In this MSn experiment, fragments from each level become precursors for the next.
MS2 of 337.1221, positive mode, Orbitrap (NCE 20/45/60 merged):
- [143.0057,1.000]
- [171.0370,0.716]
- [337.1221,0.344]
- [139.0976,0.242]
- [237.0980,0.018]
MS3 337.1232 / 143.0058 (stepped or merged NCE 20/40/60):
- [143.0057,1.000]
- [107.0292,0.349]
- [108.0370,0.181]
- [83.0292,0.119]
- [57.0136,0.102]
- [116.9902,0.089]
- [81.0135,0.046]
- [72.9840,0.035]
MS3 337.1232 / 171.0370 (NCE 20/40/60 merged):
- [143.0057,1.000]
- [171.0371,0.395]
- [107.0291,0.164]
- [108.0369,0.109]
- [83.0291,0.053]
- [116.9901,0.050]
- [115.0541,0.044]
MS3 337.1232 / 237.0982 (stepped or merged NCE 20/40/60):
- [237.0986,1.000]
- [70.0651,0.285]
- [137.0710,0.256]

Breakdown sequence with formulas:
C16H19ClFN4O+, minus C7H10N4O gives C9H9ClF+
1. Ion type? [M+H]+
2. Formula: C16H18ClFN4O
3. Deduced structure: Cc1nnc(NC(=O)C(C)(C)c2ccc(Cl)cc2F)n1C1CC1
